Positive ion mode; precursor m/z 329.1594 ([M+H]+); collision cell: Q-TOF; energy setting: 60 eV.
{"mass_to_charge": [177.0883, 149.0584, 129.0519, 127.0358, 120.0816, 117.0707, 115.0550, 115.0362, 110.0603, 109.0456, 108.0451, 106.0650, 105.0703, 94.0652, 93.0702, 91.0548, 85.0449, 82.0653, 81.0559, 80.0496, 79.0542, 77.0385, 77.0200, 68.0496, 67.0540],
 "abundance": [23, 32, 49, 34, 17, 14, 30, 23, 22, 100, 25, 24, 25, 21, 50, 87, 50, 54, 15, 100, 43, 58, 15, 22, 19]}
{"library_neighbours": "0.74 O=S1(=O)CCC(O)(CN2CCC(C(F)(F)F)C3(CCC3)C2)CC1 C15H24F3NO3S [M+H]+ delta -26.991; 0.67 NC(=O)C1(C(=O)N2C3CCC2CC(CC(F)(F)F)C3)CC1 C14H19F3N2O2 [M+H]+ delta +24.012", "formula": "C15H19F3N4O", "fragments": "127.0358 C7H5F2+; 93.0702 C7H9+; 91.0548 C7H7+; 85.0449 C5H6F+; 82.0653 C5H8N+; 80.0496 C5H6N+; 79.0542 C6H7+; 77.0385 C6H5+", "smiles": "C=CCn1cc(C(=O)N2C3CCC2CC(CC(F)(F)F)C3)nn1"}
